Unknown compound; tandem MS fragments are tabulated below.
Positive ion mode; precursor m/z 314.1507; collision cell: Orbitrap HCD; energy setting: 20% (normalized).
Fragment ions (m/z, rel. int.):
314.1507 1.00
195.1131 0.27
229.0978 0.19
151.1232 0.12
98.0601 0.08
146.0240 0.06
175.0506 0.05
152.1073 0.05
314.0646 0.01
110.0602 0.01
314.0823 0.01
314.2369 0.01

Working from [M+H]+: M = 314.1507 - 1.0073 = 313.1434 Da.
Q: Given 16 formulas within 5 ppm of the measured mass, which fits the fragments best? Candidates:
C14H20FN3O4 -1.2 ppm, 63%
C9H21ClFN7O2 +1.6 ppm, 66%
C8H21FN7O3P +2.1 ppm, 92%
C17H19N3O3 +2.5 ppm, 100%
C8H24N7O2PS -5.0 ppm, 49%
Best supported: C17H19N3O3, mass error +2.5 ppm, RDBE 10.
What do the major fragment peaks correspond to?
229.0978 C13H13N2O2+, loss of C4H7NO
195.1131 C10H15N2O2+, loss of C7H5NO
151.1232 C9H15N2+, loss of C8H5NO3
146.0240 C8H4NO2+, loss of C9H16N2O
98.0601 C5H8NO+, loss of C12H12N2O2
Fragment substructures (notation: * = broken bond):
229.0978 *C1CCCN(C(=O)c2cc3ncccc3o2)C1
195.1131 *C(=O)N1CCCC(N2CCCC2=O)C1
146.0240 *C(=O)c1cc2ncccc2o1
98.0601 *C(*)N1CCCC1=O
Confirmed: n1cccc2oc(C(=O)N3CCCC(N4CCCC4=O)C3)cc12 (C17H19N3O3).
